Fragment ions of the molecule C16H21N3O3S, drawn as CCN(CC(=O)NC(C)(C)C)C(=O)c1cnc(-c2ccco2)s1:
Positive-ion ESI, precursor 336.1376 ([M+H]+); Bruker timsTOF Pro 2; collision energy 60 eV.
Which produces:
94.9955 27
102.0553 28
106.0290 28
122.0064 73
122.9903 44
124.0219 126
150.0011 999
152.0171 50
177.9962 121
Ion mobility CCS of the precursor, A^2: 182.1
